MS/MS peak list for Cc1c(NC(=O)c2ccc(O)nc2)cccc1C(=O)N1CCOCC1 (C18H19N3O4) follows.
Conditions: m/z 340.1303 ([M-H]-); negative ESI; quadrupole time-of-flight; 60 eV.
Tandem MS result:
strong (>30%): m/z 94.030
medium (5-30%): m/z 106.066 150.057
weak (<5%): m/z 93.023 208.064
Collision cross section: 185.6
